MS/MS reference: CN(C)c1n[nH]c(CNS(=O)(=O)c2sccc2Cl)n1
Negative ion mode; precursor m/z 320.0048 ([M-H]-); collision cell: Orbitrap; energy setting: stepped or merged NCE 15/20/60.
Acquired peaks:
195.9299 999
77.9651 772
320.0046 78
116.9571 69
284.0284 28
